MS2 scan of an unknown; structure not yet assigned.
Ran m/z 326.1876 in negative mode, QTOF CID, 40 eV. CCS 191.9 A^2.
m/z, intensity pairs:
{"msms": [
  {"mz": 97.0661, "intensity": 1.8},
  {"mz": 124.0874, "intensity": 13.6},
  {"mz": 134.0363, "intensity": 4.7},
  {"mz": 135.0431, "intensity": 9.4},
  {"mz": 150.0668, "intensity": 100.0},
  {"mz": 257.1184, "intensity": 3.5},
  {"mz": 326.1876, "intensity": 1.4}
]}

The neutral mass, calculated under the [M-H]- assumption, is 326.1876 + 1.0073 = 327.1949 Da.
Mass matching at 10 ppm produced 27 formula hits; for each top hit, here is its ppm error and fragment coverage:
C19H25N3O2 +0.6 ppm, 100%
C12H25N9S -1.5 ppm, 100%
C14H26ClN7 +3.2 ppm, 100%
C17H24F3N3 +8.1 ppm, 97%
C15H21N9 +8.8 ppm, 97%
Fragment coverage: C19H25N3O2 equals C12H25N9S. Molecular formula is C19H25N3O2 (+0.6 ppm, RDBE 9).
MS2 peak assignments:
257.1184 C14H15N3O2-, loss of C5H9
150.0668 C7H8N3O-, loss of C12H16O
134.0363 C6H4N3O-, loss of C13H20O
124.0874 C6H10N3-, loss of C13H14O2
Substructures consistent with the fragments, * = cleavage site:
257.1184 *OC(C(=O)Nc1cc(C(C)C)n[nH]1)c1ccccc1
150.0668 *C(=O)Nc1cc(C(C)C)n[nH]1
124.0874 *Nc1cc(C(C)C)n[nH]1
The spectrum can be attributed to 2-(cyclopentyloxy)-2-phenyl-N-[3-(propan-2-yl)-1H-pyrazol-5-yl]acetamide, C19H25N3O2, c1ccccc1C(OC1CCCC1)C(=O)Nc1cc(C(C)C)n[nH]1.
